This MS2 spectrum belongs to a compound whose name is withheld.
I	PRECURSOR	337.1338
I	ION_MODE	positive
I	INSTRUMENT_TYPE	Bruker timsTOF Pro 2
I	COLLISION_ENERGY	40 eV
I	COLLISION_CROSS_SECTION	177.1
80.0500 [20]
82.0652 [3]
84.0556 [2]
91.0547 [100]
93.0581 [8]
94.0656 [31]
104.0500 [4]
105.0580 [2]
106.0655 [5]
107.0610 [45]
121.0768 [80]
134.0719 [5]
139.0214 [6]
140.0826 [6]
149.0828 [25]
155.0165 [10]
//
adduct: [M+H]+
formula: C15H20N4O3S
smiles: COC1CN(S(=O)(=O)c2ccc(C)cc2)CC1c1cn(C)nn1
